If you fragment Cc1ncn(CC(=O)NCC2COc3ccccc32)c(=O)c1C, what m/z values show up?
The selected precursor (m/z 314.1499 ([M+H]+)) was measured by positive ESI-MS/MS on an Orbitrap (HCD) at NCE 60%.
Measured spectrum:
[68.0492] 77
[69.0332] 32
[98.0597] 30
[107.0600] 25
[125.0706] 100
[137.0707] 87
[155.0812] 35
[165.0657] 31
